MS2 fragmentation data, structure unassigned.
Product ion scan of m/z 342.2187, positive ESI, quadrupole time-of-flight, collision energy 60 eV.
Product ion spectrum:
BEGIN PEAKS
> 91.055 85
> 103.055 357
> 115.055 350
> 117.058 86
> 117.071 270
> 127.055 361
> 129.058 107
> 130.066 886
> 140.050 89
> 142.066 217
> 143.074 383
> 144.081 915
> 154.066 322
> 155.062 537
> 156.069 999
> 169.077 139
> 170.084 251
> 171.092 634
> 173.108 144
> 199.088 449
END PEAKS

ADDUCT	[M+H]+
PRECURSOR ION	C20H28N3O2+
FORMULA	C20H27N3O2
GROUPS	amide, alcohol, benzene ring, pyrazole
SMILES	Cc1ccc(C(=O)NCCC2CCCCC2O)cc1-c1cnn(C)c1
